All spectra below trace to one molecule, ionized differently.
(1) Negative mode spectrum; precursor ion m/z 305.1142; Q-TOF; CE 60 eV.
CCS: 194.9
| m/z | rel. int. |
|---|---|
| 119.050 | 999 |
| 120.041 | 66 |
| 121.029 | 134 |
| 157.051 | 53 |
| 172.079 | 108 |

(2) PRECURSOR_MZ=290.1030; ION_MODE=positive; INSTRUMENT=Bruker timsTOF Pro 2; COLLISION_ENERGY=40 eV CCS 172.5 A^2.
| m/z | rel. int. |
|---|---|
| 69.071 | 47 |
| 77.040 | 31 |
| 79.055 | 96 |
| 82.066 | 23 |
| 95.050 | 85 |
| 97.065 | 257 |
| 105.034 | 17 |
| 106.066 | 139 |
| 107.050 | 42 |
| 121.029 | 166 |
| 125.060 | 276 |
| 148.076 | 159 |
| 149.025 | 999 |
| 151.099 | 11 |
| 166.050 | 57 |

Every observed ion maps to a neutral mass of 306.1215 from 305.1142 as [M-H]-, 306.1223 from 290.1030 as [M+H-NH3]+.
1. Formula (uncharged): C15H18N2O5
2. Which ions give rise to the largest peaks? from the [M-H]- precursor, 121.029 C7H5O2-
3. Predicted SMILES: NC(=O)CC1(NC(=O)c2ccc(C(=O)O)cc2)CCOCC1
